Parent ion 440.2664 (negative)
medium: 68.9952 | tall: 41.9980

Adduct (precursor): [M-H]-. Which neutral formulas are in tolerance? C22H37F2N5S (-0.2 ppm), C24H35N5O3 (-0.7 ppm), C20H39F3N3O2P (+1.1 ppm), C21H36FN5O4 (-3.3 ppm); 29 CHNOPSFCl formulas within 5 ppm. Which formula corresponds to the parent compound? C24H35N5O3. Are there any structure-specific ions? 41.9980 = cyanate. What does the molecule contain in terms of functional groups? amide; tertiary amine; pyridine; piperidine; pyrrolidine; pyrimidine. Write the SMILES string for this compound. CC(C)Cn1c(=O)[nH]c(=O)c2c(C(=O)N3CCCC34CCN(C)CC4)cc(C(C)C)nc21. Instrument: Orbitrap ID-X. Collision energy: 60% (normalized).
